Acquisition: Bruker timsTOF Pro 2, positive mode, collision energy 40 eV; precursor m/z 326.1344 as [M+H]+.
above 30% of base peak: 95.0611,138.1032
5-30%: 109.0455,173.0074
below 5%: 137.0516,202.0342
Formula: C15H20FN3O2S
Smiles: Fc1ccc(S(=O)(=O)N(Cc2cnn(C)c2)C(C)C)c(C)c1
